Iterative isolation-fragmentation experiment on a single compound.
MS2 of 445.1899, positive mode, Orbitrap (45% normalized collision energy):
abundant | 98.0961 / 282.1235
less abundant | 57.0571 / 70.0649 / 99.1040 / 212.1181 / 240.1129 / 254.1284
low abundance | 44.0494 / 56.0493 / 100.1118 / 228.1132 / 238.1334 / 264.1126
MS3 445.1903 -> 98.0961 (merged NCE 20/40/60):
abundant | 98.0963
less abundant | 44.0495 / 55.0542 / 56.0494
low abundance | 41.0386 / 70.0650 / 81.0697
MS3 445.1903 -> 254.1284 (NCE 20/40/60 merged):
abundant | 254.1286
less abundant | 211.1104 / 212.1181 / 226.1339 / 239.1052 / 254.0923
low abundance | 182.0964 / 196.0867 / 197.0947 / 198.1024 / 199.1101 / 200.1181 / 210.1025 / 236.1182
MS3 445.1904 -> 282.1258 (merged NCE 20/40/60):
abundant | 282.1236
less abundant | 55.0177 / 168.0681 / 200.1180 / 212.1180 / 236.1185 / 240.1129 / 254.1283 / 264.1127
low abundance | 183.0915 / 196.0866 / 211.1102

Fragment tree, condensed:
C22H29N4O4S+ -(C16H17N3O4S)-> C6H12N+
C22H29N4O4S+ -(C7H13NO3S)-> C15H16N3O+
ADDUCT: [M+H]+
FORMULA: C22H28N4O4S
NAME: 3-[3-(AZEPANE-1-SULFONYL)-4-METHYLPHENYL]-2-ETHYL-4H,5H,6H,7H,8H-PYRAZOLO[1,5-A][1,3]DIAZEPINE-5,8-DIONE
SMILES: CCc1nn2c(c1-c1ccc(C)c(S(=O)(=O)N3CCCCCC3)c1)NC(=O)CCC2=O
